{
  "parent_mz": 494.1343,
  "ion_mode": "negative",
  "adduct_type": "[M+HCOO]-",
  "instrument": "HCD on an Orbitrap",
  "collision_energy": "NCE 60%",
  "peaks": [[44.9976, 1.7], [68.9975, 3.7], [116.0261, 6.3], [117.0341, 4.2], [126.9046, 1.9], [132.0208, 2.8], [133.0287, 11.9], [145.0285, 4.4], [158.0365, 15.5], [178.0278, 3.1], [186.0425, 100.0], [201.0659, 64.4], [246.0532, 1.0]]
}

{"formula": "C22H19F4N3O3", "smiles": "COc1ccc(-c2ccc(=O)n(CCCC(=O)Nc3ccc(F)c(C(F)(F)F)c3)n2)cc1"}
